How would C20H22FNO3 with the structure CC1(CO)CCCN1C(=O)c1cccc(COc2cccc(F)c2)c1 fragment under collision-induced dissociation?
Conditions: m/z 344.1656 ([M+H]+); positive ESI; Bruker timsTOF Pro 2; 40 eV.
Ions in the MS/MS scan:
> 30 %: 118.0419, 229.0668 [C14H10FO2+] | 5–30 %: 90.0468 [C7H6+], 98.0970 [C6H12N+] | ≤ 5 %: 89.0390 [C7H5+], 215.1309 [C14H17NO+]
